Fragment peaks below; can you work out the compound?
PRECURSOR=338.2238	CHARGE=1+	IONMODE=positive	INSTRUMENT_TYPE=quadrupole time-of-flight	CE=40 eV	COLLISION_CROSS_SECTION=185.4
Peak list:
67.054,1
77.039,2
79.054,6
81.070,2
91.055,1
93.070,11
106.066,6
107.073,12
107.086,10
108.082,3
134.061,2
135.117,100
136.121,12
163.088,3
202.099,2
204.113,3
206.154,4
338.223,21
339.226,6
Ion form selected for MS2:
[M+H]+
Elemental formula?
C21H27N3O
Functional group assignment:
amide, nitrile, pyridine
Identify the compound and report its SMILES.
CC(C(=O)N(CCC#N)C12CC3CC(CC(C3)C1)C2)c1cccnc1
